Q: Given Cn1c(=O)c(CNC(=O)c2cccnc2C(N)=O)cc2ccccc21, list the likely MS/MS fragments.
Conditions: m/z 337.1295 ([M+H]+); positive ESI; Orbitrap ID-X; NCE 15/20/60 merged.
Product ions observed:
144.0807 100
172.0758 90
320.1032 43
189.1023 27
337.1294 12
319.1193 10
149.0346 8
121.0395 6
